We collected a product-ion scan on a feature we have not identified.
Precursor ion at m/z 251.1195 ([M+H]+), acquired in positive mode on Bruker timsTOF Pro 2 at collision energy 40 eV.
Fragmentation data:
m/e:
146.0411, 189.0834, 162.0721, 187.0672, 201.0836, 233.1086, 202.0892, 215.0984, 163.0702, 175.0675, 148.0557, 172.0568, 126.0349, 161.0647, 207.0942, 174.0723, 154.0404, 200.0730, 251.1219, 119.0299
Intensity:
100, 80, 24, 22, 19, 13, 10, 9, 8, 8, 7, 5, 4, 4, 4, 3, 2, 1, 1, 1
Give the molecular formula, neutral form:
C13H15FN2O2
Putative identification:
2-[(7-fluoroquinolin-2-yl)(2-hydroxyethyl)amino]ethan-1-ol
Top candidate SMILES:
OCCN(CCO)c1ccc2ccc(F)cc2n1
